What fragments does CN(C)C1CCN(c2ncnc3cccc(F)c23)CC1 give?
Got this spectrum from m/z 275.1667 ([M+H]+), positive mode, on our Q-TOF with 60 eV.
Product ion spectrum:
84.080:9 95.029:15 98.097:2 100.019:6 102.035:7 120.024:8 121.032:7 122.040:23 127.029:19 129.045:2 147.036:67 149.051:82 155.036:10 176.063:100 188.063:3
CCS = 160.8
